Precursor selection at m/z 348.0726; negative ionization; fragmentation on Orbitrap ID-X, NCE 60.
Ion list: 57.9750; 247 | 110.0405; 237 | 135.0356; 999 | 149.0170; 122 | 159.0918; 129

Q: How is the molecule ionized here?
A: [M+Cl]-
Q: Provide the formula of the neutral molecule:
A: C17H16FN3S
Q: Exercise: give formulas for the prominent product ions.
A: 159.0918 C10H11N2-, 110.0405 C6H5FN-, 57.9750 CNS-
Q: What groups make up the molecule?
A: aniline nitrogen; benzene ring; indole; aryl fluoride
Q: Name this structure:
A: 1-(2-fluorophenyl)-3-[2-(1H-indol-3-yl)ethyl]thiourea
Q: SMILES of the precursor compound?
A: Fc1ccccc1NC(=S)NCCc1c[nH]c2ccccc12
